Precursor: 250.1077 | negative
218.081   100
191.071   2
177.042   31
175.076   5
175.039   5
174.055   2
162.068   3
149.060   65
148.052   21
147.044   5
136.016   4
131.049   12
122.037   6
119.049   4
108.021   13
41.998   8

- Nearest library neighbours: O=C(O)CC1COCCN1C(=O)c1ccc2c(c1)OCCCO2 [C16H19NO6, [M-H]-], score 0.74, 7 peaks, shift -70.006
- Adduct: [M-H]-
- Calculate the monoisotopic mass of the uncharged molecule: 251.1158
- Formulas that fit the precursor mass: C8H18ClN5O2 (+0.3 ppm), C11H19F2NOS (-2.3 ppm), C13H17NO4 (-3.1 ppm); 5 CHNOPSFCl formulas within 5 ppm
- What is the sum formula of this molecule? C13H17NO4
- formula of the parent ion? C13H16NO4-
- Can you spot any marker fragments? 41.998 = cyanate
- Structural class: Benzenoids > Benzene and substituted derivatives > Benzoic acids and derivatives
- Inferred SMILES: C=CCc1cc(OC)c(O)c(C(=O)NCCO)c1
- What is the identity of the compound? Alibendol
- Instrument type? Orbitrap ID-X
- CE: NCE 60%
